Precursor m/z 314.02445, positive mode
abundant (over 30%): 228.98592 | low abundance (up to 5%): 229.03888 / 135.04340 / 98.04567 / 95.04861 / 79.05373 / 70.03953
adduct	[M+H]+
formula	C10H12BrN5O2
fragments	228.98592 C9H10BrO2+; 98.04567 C2H4N5+
smiles	COc1cc(CNc2nn[nH]n2)cc(Br)c1OC
instrument	Orbitrap ID-X
collision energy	30% (normalized)
